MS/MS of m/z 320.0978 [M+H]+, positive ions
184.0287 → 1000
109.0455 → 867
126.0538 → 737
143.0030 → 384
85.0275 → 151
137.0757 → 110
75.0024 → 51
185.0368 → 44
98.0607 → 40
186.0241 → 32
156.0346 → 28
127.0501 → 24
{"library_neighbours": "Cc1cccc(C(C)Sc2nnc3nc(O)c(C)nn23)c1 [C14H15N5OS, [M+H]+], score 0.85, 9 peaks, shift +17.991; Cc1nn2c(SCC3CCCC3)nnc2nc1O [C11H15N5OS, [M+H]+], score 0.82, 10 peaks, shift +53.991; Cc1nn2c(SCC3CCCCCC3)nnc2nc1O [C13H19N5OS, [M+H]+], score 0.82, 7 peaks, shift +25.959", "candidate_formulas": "C14H14FN5OS (+0.7 ppm), C13H18FNO5S (+4.9 ppm), C14H17N5S2 (-6.3 ppm), C12H18ClN3O5 (-9.3 ppm); 56 CHNOPSFCl formulas within 10 ppm", "formula": "C14H14FN5OS", "precursor_ion": "C14H15FN5OS+", "fragments": "184.0287 C5H6N5OS+; 137.0757 C9H10F+; 109.0455 C7H6F+", "diagnostic_ions": "109.0455 = fluorobenzyl", "rdbe": "10", "name": "3-{[1-(4-fluorophenyl)propyl]sulfanyl}-6-methyl-[1,2,4]triazolo[4,3-b][1,2,4]triazin-7-ol", "smiles": "CCC(Sc1nnc2nc(O)c(C)nn12)c1ccc(F)cc1", "instrument": "Bruker timsTOF Pro 2", "collision_energy": "40 eV", "ccs": "169.5"}
